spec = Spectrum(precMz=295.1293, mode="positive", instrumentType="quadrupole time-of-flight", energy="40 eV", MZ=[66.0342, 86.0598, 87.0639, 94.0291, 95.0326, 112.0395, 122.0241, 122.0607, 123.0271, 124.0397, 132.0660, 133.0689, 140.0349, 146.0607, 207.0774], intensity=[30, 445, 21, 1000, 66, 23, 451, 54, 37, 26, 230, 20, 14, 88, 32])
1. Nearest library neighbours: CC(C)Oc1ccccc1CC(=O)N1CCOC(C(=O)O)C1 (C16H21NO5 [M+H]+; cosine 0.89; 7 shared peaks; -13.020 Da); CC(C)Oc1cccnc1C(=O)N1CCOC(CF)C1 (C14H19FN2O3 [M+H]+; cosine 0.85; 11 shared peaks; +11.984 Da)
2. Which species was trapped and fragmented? [M+H]+
3. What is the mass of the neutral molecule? 294.1216
4. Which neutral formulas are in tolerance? C14H18N2O5 (+1.5 ppm), C7H15F5N6O (-2.5 ppm), C9H19ClN6O3 (+4.4 ppm), C9H18F4N2O4 (+6.0 ppm), C11H22N2O5S (-9.9 ppm); 30 CHNOPSFCl formulas within 10 ppm
5. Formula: C14H18N2O5
6. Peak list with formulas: 122.0241 C6H4NO2+, 94.0291 C5H4NO+, 86.0598 C4H8NO+
7. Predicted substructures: carboxylic acid, amide, pyridine, morpholine
8. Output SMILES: CC(C)Oc1cccnc1C(=O)N1CCOC(C(=O)O)C1
